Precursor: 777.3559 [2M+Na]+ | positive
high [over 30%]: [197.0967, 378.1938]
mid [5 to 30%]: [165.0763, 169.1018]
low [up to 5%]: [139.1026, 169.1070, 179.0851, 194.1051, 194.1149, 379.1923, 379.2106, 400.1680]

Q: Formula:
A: C21H23N5O2
Q: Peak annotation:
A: 197.0967 C14H13O+; 194.1051 C8H12N5O+; 169.1018 C13H13+; 165.0763 C7H9N4O+
Q: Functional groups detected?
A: urea; benzene ring
Q: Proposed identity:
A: 1-{[2-(3-methylphenoxy)phenyl]methyl}-3-{5H,6H,7H,8H-[1,2,4]triazolo[1,5-a]pyridin-6-yl}urea
Q: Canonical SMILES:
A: C1(NC(=O)NCc2ccccc2Oc2cccc(C)c2)CCc2ncnn2C1
Q: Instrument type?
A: Bruker timsTOF Pro 2
Q: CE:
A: 60 eV
